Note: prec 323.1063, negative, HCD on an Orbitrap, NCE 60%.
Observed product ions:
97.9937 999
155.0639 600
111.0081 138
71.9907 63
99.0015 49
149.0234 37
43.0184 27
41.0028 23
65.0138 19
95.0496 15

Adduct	[M-H]-
Neutral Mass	324.1144
Precursor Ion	C15H19N2O4S-
Fragments	155.0639 C7H11N2S-, 111.0081 C5H3O3-, 97.9937 C3H2N2S-
Formula	C15H20N2O4S
Rdbe	7
Groups	carboxylic acid, amide, thiazole
Smiles	CC(C)(C)c1csc(NC(=O)C2C3CCC(O3)C2C(=O)O)n1
